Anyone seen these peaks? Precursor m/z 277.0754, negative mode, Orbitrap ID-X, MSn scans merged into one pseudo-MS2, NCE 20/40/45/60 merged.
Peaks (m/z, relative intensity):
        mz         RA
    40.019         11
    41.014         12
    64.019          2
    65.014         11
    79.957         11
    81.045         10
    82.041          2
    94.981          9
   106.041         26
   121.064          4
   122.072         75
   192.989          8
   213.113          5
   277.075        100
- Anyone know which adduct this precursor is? [M-H]-
- Which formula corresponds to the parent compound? C12H14N4O2S
- Structure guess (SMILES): Nc1ccc(S(=O)(=O)Nc2cc(C)nc(C)n2)cc1
- Identify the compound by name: Sulfisomidine
